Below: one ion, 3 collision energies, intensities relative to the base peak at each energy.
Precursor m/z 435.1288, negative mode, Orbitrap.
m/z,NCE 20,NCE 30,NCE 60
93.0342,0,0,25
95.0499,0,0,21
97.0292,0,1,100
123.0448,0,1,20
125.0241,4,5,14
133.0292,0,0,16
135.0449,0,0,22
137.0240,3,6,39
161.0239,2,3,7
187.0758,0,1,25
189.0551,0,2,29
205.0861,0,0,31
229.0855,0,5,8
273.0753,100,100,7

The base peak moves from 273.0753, C15H13O5-, at the lowest energy to 97.0292, C5H5O2-, at the highest.
adduct: [M-H]-
fragments: 273.0753 C15H13O5-, 189.0551 C11H9O3-, 187.0758 C12H11O2-, 137.0240 C7H5O3-, 135.0449 C8H7O2-, 133.0292 C8H5O2-, 125.0241 C6H5O3-, 123.0448 C7H7O2-
formula: C21H24O10
np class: Shikimates and Phenylpropanoids; Flavonoids
smiles: OCC1OC(Oc2cc(O)c3c(c2)OC(c2ccc(O)cc2)C(O)C3)C(O)C(O)C1O
reported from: Wisteria floribunda
